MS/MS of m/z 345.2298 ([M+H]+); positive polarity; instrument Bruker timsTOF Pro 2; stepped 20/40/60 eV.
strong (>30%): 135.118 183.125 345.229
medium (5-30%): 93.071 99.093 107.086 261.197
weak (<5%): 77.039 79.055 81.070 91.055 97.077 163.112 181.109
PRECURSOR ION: C19H29N4O2+
FORMULA: C19H28N4O2
SMILES: Cc1nc(CN2CCN(C(=O)C3C4CC5CC(C4)CC3C5)CC2)no1
